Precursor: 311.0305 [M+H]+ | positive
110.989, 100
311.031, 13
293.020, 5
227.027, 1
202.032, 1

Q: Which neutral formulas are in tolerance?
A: C16H10N2OS2 (-0.7 ppm), C8H3F5N6O2 (-1.7 ppm), C7H7F5N2O6 (+2.6 ppm), C11H13F2O4PS (-2.6 ppm), C13H11O7P (-3.3 ppm); 45 CHNOPSFCl formulas within 5 ppm
Q: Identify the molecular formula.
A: C16H10N2OS2
Q: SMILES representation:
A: O=C(Nc1nc2c(ccc3ccccc32)s1)c1cccs1
Q: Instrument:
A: Orbitrap ID-X
Q: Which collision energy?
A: 30% (normalized)
